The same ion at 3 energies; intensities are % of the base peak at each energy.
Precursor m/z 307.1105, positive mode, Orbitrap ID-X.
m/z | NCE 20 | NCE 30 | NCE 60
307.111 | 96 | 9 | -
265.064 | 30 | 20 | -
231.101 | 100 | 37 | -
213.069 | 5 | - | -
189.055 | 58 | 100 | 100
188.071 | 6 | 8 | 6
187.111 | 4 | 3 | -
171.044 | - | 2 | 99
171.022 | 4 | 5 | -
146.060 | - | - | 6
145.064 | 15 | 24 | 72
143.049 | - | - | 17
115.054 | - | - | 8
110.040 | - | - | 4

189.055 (C11H9O3+) becomes the base peak at high energy, while 231.101 (C14H15O3+) holds that role at low energy.
Q: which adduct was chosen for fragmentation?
[M+H]+
Which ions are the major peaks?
265.064 C12H13N2O3S+; 231.101 C14H15O3+; 189.055 C11H9O3+; 171.044 C11H7O2+; 145.064 C10H9O+; 143.049 C10H7O+
Top-ranked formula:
C15H18N2O3S
Annotation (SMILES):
CC(C)OC(=O)C1C2NC(=S)NC1(C)Oc1ccccc12
